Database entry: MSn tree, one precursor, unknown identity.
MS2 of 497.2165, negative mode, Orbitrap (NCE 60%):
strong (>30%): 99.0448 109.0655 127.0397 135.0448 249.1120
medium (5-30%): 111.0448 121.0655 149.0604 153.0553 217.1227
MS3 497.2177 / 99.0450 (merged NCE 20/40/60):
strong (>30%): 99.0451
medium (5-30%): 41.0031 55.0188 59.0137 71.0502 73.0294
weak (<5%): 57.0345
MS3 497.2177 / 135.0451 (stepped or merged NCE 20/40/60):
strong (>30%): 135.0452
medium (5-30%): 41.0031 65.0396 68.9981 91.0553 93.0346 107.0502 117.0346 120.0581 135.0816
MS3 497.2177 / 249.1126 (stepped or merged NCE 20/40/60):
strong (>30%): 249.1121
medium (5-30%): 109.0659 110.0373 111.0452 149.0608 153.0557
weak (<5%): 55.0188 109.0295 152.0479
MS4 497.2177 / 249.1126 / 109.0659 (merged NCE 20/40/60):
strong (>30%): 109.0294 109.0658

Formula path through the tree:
C28H33O8-, minus C23H26O6 gives C5H7O2-
C28H33O8-, minus C20H26O6 gives C8H7O2-
C28H33O8-, minus C14H16O4 gives C14H17O4-, minus C7H8O3 gives C7H9O-
What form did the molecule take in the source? [M-H]-
What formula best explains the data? C28H34O8
Can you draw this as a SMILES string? CC=CC=CC(O)=C1C(=O)C2(C)C(=O)C(C)(O)C1C(C1(C)OC(=O)C(C)=C1O)C2C(=O)CCC=CC
Proposed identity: Dihydrotrichotetronine
